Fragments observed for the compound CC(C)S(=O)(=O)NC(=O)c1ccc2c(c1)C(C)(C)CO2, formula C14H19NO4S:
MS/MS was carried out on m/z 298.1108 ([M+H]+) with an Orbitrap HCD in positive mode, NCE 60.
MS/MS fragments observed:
**Big peaks, > 30 %** 175.0750 [C11H11O2+]
**Mid-size peaks, 5–30 %** 79.0208 [C2H7OS+] 91.0538 [C7H7+] 107.0487 [C7H7O+] 119.0851 [C9H11+] 132.0565 [C9H8O+] 133.0279 [C8H5O2+] 151.0385
**Small peaks, ≤ 5 %** 61.0103 [C2H5S+] 117.0694 [C9H9+] 131.0489 [C9H7O+] 174.0912 [C11H12NO+]
